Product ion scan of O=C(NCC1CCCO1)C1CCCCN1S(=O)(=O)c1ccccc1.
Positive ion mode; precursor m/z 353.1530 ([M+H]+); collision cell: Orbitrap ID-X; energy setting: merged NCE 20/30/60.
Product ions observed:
224.074	999	C11H14NO2S+
95.049	687	C6H7O+
141.000	245	C6H5O2S+
353.153	126	C17H25N2O4S+
77.038	125	C6H5+
105.044	115	C6H5N2+
84.080	107	C5H10N+
132.080	102	C9H10N+
117.057	80
91.054	37
53.038	34	C4H5+
